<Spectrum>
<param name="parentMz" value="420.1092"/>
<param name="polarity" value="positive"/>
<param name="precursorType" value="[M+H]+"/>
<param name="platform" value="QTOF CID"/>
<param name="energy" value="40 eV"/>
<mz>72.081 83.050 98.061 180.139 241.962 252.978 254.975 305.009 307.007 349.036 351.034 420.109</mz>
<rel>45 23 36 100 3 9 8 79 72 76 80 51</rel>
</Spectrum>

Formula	C20H23BrFN3O
Fragments	349.036 C16H15BrFN2O+; 305.009 C14H11BrFN2+; 180.139 C11H18NO+
Smiles	O=C(CC1CCN(c2ccc3cc(Br)c(F)cc3n2)CC1)N1CCCC1
Name	2-[1-(6-bromo-7-fluoroquinolin-2-yl)piperidin-4-yl]-1-(pyrrolidin-1-yl)ethan-1-one
